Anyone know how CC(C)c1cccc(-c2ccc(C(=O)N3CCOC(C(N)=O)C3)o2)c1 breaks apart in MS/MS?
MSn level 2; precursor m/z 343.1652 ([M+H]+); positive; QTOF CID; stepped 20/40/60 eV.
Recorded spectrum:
{"ms2": [[343.166, 30], [298.144, 8], [213.092, 100], [157.102, 77], [142.078, 10], [141.071, 10], [129.067, 14], [86.061, 8]]}
Ion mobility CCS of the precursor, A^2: 187.2
